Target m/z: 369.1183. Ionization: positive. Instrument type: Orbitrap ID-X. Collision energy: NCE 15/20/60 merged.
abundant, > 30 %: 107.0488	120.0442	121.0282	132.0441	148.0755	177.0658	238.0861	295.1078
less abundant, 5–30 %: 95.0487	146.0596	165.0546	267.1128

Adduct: [M+H]+
Precursor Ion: C18H17N4O5+
Fragments: 165.0546 C9H9O3+; 148.0755 C9H10NO+; 132.0441 C8H6NO+; 107.0488 C7H7O+; 95.0487 C6H7O+
Formula: C18H16N4O5
Rdbe: 13
Groups: carboxylic acid; amide; phenol; benzene ring
Smiles: O=C(Cn1nnc2ccccc2c1=O)NC(Cc1ccc(O)cc1)C(=O)O
